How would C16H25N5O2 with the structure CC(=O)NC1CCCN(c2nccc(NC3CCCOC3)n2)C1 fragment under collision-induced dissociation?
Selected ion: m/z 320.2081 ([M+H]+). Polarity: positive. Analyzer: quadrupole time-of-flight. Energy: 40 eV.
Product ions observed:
|No.|mass|Intensity [%]|
|:---|:---|:---|
|1|84.0809|9|
|2|85.0649|3|
|3|123.0672|5|
|4|126.0918|16|
|5|149.0824|7|
|6|177.1141|38|
|7|189.1131|2|
|8|195.1245|6|
|9|207.1246|21|
|10|233.1403|12|
|11|236.1510|3|
|12|261.1716|100|
|13|278.1984|3|
|14|279.1860|3|
|15|320.2089|33|
Collision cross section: 179.4
